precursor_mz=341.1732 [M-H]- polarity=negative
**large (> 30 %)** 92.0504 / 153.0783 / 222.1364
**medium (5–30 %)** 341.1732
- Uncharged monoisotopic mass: 342.1804
- Formula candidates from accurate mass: C17H22N6O2 (+0.2 ppm), C9H24ClFN10O (-0.7 ppm), C14H26ClF3N4 (+2.0 ppm), C16H26F4O3 (-3.9 ppm); 22 CHNOPSFCl formulas within 5 ppm
- Elemental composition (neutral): C17H22N6O2
- Annotated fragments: 222.1364 C10H16N5O-; 92.0504 C6H6N-
- Which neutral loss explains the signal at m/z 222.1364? C7H5NO
- Molecular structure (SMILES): CN(C)c1nc(N2CCOCC2)ncc1NC(=O)Nc1ccccc1
- Instrument: Orbitrap ID-X
- Which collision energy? NCE 20%
